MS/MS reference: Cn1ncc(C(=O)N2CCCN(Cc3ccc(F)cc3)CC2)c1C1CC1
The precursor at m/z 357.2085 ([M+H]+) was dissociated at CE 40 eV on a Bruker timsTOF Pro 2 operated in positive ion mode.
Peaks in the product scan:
80.050 4
94.066 7
105.045 3
106.053 3
109.045 3
121.077 100
149.072 84
